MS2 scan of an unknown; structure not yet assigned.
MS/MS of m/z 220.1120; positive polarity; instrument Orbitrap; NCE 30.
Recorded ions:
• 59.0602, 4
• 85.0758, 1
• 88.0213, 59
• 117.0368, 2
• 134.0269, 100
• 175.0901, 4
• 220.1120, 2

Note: [M+H]+ assumed; M = 220.1120 - 1.0073 = 219.1047 Da.
5 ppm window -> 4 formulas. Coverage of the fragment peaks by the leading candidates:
C16H13N -0.3 ppm, 0%
C8H14F5N +0.4 ppm, 0%
C6H11F2N7 +1.5 ppm, 62%
C8H17N3O2S +2.6 ppm, 100%
Assigning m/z 88.0213 as C3H6NS+ works for C8H17N3O2S; the same peak has no subformula in C6H11F2N7.
Best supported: C8H17N3O2S, mass error +2.6 ppm, RDBE 2.
Annotated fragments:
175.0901 C7H15N2OS+, loss of CH3NO
134.0269 C4H8NO2S+, loss of C4H10N2
88.0213 C3H6NS+, loss of C5H12N2O2
59.0602 C2H7N2+, loss of C6H11NO2S
These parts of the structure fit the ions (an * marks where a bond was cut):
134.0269 *SCCC(N)C(=O)O
88.0213 *SCCC(*)N
59.0602 *N=C(C)N
Classification: Carboxylic acids and derivatives
The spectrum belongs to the C8H17N3O2S compound CC(N)=NCCSCCC(N)C(=O)O.
